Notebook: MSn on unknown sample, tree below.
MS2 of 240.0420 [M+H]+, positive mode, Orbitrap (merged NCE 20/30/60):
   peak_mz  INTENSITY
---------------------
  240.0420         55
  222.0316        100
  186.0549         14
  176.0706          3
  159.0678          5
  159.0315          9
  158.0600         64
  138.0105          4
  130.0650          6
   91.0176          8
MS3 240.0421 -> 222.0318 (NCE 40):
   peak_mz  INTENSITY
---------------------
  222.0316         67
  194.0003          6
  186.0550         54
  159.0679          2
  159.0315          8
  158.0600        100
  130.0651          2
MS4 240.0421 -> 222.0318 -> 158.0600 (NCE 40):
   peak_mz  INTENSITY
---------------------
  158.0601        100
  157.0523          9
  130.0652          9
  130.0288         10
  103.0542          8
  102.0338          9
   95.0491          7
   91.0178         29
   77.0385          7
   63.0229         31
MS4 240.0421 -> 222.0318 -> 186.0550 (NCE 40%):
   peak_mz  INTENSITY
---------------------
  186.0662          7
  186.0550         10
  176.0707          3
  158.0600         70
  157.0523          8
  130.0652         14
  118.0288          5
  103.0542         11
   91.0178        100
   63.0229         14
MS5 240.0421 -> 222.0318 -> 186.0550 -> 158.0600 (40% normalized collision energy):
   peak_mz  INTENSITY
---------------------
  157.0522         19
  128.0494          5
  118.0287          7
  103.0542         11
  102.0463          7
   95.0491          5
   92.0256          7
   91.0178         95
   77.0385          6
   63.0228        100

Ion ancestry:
C11H11ClNO3+ -(H2O)-> C11H9ClNO2+ -(CHClO)-> C10H8NO+
C11H11ClNO3+ -(H2O)-> C11H9ClNO2+ -(ClH)-> C11H8NO2+ -(CO)-> C10H8NO+
Formula	C11H10ClNO3
Smiles	O=C(O)c1ccc(Cl)c(N2CCCC2=O)c1
